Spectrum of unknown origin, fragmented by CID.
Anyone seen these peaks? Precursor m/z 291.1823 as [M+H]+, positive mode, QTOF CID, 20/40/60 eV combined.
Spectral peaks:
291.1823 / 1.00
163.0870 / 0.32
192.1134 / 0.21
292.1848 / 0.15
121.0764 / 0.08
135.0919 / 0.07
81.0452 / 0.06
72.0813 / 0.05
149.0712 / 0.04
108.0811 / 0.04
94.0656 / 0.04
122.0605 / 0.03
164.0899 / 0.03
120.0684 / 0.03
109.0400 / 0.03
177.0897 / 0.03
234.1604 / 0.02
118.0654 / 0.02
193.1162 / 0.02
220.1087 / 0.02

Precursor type [M+H]+; M(neutral) = 291.1823 - 1.0073 = 290.1750 Da.
12 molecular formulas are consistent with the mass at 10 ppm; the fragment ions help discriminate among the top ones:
C8H22N10S +0.2 ppm, 24%
C15H22N4O2 +2.6 ppm, 80%
C8H19FN10O +7.9 ppm, 74%
Looks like C15H22N4O2 is the answer: fragments fit, +2.6 ppm, RDBE 7.
Observed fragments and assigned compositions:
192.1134 C10H14N3O+, loss of C5H9NO
163.0870 C9H11N2O+, loss of C6H12N2O
135.0919 C8H11N2+, loss of C7H12N2O2
121.0764 C7H9N2+, loss of C8H14N2O2
81.0452 C4H5N2+, loss of C11H18N2O2
Suggested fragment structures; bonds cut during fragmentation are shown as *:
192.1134 *CN(*)C(=O)c1cnc(C(C)(C)C)nc1
163.0870 *C(=O)c1cnc(C(C)(C)C)nc1
135.0919 *c1cnc(C(C)(C)C)nc1
81.0452 *c1cnc(*)nc1
Conclusion: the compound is C(C)(C)(C)c1ncc(C(=O)N2CC(=O)NCC2(C)C)cn1, formula C15H22N4O2.
